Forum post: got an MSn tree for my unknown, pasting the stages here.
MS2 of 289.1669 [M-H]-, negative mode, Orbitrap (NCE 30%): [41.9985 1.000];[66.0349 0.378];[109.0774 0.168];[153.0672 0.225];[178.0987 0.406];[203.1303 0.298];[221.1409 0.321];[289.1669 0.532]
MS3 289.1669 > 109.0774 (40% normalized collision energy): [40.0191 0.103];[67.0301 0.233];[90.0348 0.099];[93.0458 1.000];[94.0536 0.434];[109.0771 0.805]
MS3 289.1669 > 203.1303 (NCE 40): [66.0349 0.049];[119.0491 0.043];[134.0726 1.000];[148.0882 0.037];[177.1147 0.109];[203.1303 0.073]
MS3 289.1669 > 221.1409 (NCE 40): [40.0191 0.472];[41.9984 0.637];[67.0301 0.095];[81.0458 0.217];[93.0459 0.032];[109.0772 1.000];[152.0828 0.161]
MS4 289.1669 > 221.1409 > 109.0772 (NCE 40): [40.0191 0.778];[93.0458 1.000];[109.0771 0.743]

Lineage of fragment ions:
C15H21N4O2- -(C9H12N2O2)-> C6H9N2-
C15H21N4O2- -(C4H6O2)-> C11H15N4-
C15H21N4O2- -(C4H4O)-> C11H17N4O- -(C5H8N2O)-> C6H9N2-
{"formula": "C15H22N4O2", "smiles": "CC(C)c1cc(C(=O)N2CCN(C(=O)C3CC3)CC2)n[nH]1"}
